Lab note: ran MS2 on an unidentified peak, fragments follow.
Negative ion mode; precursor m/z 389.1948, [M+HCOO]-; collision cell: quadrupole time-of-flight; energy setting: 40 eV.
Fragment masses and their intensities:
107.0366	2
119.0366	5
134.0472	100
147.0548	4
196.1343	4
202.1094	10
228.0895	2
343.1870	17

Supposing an [M+HCOO]- ion, M works out to 389.1948 - 44.9982 = 344.1966 Da.
Accurate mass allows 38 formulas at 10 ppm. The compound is C17H24N6O2 (+1.5 ppm, 9 rings plus double bonds).
Working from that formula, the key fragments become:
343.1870 C17H23N6O2-, loss of formic acid from the adduct (CH2O2)
202.1094 C10H12N5-, loss of C8H13NO4
196.1343 C11H18NO2-, loss of C7H7N5O2
134.0472 C5H4N5-, loss of C13H21NO4
119.0366 C5H3N4-, loss of C13H22N2O4
Rough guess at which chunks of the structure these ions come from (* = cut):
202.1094 *C1CCN(c2ccc3nncn3n2)CC1
134.0472 *N(*)c1ccc2nncn2n1
119.0366 *c1ccc2nncn2n1
Taken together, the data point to CC1(C)CC(NC(=O)C2CCN(c3ccc4nncn4n3)CC2)CO1 (C17H24N6O2).
